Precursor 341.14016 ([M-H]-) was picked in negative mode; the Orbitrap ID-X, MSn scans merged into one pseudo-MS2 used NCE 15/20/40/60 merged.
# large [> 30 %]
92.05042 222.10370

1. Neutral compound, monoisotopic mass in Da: 342.1481
2. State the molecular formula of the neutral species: C21H18N4O
3. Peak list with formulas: 222.10370 C14H12N3-; 92.05042 C6H6N-
4. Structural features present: urea; benzene ring; pyridine; imidazole
5. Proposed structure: Cc1ccn2cc(-c3cccc(NC(=O)Nc4ccccc4)c3)nc2c1
